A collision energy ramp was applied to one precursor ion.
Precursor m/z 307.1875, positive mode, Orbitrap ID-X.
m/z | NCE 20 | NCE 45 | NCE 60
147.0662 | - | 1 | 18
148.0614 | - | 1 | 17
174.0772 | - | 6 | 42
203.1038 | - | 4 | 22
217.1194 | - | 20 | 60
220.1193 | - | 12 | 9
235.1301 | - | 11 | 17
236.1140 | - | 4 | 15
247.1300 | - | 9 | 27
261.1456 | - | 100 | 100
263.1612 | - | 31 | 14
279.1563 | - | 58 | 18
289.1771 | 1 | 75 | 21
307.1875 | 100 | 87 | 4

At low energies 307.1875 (C14H23N6O2+) dominates the spectrum; 261.1456 (C12H17N6O+) does so at high energies.
adduct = [M+H]+
formula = C14H22N6O2
smiles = CCN(CCO)c1nc(N2CCOCC2)c2cnn(C)c2n1
